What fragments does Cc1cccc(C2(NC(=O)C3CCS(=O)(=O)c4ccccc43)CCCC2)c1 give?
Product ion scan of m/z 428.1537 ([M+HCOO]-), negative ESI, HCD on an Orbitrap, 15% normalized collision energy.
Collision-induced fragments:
**s above 30% of base peak** 382.148, 181.032, 44.998
